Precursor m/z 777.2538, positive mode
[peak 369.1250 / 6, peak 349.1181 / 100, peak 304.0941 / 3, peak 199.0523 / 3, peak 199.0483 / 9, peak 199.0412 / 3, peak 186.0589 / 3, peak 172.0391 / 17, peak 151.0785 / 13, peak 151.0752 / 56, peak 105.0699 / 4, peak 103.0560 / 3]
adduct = [2M+H]+
formula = C20H18F2N2O4
precursor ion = C40H37F4N4O8+
fragments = 369.1250 C20H18FN2O4+; 349.1181 C20H17N2O4+; 172.0391 C10H6NO2+; 151.0752 C9H11O2+; 105.0699 C8H9+
smiles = COc1ccc(CCNC(=O)c2c[nH]c(=O)c3ccccc23)cc1OC(F)F
name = N-{2-[3-(difluoromethoxy)-4-methoxyphenyl]ethyl}-1-oxo-1,2-dihydroisoquinoline-4-carboxamide
instrument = Bruker timsTOF Pro 2
collision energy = 60 eV
ccs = 250.3
